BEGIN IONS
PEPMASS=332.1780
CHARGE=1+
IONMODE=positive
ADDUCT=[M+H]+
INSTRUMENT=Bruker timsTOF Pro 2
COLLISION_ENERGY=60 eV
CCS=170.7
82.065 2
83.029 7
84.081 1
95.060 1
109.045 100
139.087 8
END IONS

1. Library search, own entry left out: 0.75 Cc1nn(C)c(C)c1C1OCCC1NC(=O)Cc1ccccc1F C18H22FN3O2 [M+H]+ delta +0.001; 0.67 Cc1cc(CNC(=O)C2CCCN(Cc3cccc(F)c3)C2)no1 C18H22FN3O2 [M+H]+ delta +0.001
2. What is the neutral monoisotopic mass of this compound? 331.1696
3. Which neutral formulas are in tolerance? C12H28Cl2FN5 (+0.4 ppm), C20H26ClNO (+1.3 ppm), C16H27FNO3P (-1.6 ppm), C18H22FN3O2 (+3.4 ppm), C13H25N5O3S (+8.8 ppm); 36 CHNOPSFCl formulas within 10 ppm
4. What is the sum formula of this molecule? C18H22FN3O2
5. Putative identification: 3-(3-fluorophenyl)-2-methyl-1-[3-(3-methyl-1,2,4-oxadiazol-5-yl)piperidin-1-yl]propan-1-one
6. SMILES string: Cc1noc(C2CCCN(C(=O)C(C)Cc3cccc(F)c3)C2)n1
